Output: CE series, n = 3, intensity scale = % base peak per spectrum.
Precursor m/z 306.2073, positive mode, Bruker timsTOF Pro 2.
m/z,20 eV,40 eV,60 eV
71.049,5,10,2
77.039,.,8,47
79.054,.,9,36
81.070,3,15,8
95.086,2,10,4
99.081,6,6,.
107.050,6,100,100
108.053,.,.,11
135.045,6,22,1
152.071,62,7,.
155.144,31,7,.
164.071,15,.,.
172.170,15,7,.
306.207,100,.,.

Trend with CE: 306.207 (C18H28NO3+) dominant early, 107.050 (C7H7O+) dominant late.
How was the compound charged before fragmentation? [M+H]+. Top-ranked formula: C18H27NO3. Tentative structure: CC(C)(C)C1OCCCC1CNC(=O)Cc1ccccc1O.
